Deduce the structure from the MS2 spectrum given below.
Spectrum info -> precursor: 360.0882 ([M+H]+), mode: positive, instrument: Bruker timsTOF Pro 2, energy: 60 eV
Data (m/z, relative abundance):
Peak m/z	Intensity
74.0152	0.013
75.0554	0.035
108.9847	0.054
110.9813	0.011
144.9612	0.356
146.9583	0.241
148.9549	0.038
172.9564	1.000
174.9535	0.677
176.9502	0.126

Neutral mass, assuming [M+H]+: 360.0882 - 1.0073 = 359.0809 Da.
Searched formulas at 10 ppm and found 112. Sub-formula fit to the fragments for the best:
C9H16F2N5O6P +0.8 ppm, 98%
C15H19Cl2N3O3 +1.6 ppm, 100%
C14H19ClN3O4P +2.1 ppm, 100%
C10H18FN3O8S +3.0 ppm, 98%
Tie-break: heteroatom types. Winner C15H19Cl2N3O3 (+1.6 ppm, RDBE 7); runner-up C14H19ClN3O4P needs more element kinds.
Candidate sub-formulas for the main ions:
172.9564 C7H3Cl2O+, loss of C8H17N3O2
144.9612 C6H3Cl2+, loss of C9H17N3O3
108.9847 C6H2Cl+, loss of C9H18ClN3O3
75.0554 C2H7N2O+, loss of C13H13Cl2NO2
Fragment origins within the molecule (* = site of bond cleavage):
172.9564 *C(=O)c1ccc(Cl)c(Cl)c1
144.9612 *c1ccc(Cl)c(Cl)c1
Compound: CC(C)(C)NC(=O)CNC(=O)CNC(=O)c1ccc(Cl)c(Cl)c1; Formula: C15H19Cl2N3O3
